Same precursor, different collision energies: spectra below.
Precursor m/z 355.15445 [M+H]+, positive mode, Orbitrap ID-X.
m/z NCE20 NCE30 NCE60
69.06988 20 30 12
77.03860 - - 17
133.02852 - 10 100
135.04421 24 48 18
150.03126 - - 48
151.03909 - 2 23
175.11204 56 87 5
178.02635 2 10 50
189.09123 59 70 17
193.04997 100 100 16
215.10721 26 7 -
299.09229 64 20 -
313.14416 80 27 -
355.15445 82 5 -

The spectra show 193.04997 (C10H9O4+) as the strongest signal at low energy, with 133.02852 (C8H5O2+) taking its place at high energy.
Fragments	313.14416 C19H21O4+; 299.09229 C17H15O5+; 215.10721 C14H15O2+; 193.04997 C10H9O4+; 189.09123 C12H13O2+; 178.02635 C9H6O4+; 175.11204 C12H15O+; 151.03909 C8H7O3+
Formula	C21H22O5
Smiles	COc1c(C=CC(=O)c2ccc(O)c(CC=C(C)C)c2)ccc(O)c1O
Name	Licochalcone D
Main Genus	Glycyrrhiza
